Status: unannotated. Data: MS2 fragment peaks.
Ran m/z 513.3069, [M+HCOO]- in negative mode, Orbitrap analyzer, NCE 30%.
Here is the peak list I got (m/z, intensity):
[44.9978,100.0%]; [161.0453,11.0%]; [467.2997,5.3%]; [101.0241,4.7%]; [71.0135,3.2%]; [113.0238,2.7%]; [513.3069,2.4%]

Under [M+HCOO]-, neutral M equals 513.3069 - 44.9982 = 468.3087 Da.
37 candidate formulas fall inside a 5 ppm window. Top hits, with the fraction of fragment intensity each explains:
C26H44O7 0.0 ppm, 100%
C27H48O2S2 -1.9 ppm, 100%
C23H36N10O +2.9 ppm, 100%
Equal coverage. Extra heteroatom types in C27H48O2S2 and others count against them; C26H44O7 stands (0.0 ppm, RDBE 5).
Annotated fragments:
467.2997 C26H43O7-, loss of formic acid from the adduct (CH2O2)
161.0453 C6H9O5-, loss of C21H36O4
101.0241 C4H5O3-, loss of C23H40O6
71.0135 C3H3O2-, loss of C24H42O7
44.9978 CHO2-, loss of C26H44O7
Q: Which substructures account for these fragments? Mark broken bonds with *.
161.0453 *C1OC(CO)C(O)C(O)C1O
101.0241 *C(O)C(O)C(*)CO
71.0135 *C(O)C(*)CO
Output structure CC1(O)CC23CCC4C(C)(C)C(OC5OC(CO)C(O)C(O)C5O)CCC4(C)C2CCC1C3, formula C26H44O7.
From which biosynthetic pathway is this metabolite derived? Terpenoids > Diterpenoids > Kaurane and Phyllocladane diterpenoids
